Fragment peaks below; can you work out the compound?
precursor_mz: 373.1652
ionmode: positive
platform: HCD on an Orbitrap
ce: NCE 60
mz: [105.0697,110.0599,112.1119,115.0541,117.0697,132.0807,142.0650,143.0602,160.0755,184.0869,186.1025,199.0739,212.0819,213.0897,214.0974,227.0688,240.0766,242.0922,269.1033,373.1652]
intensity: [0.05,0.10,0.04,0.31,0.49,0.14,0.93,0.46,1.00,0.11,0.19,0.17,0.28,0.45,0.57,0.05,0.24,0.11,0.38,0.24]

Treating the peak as [M+H]+ leaves a neutral of 373.1652 - 1.0073 = 372.1579 Da.
Candidate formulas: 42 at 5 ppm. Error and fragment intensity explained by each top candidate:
C12H18F2N10O2 -0.8 ppm, 95%
C22H20N4O2 -1.9 ppm, 100%
C13H22FN8O2P -2.2 ppm, 94%
Given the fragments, C22H20N4O2 is the most plausible formula (-1.9 ppm; RDBE 15).
Working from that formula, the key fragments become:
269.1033 C14H13N4O2+, loss of C8H8
214.0974 C12H12N3O+, loss of C10H9NO
160.0755 C10H10NO+, loss of C12H11N3O
142.0650 C10H8N+, loss of C12H13N3O2
117.0697 C9H9+, loss of C13H12N4O2
With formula C22H20N4O2, the structure that explains the spectrum is c1cc(C)cn2c(=O)c3cc(C(=O)N4CCc5ccccc5C4)n(C)c3nc12.
